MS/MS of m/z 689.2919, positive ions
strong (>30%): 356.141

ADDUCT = [2M+Na]+
NEUTRAL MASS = 333.1511
FORMULA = C17H23N3O2S
INSTRUMENT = Bruker timsTOF Pro 2
COLLISION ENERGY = 60 eV
CCS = 257.6
